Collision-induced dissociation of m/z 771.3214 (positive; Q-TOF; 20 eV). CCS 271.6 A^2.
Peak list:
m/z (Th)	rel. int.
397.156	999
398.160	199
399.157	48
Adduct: [2M+Na]+
Formula: C20H26N2O3S
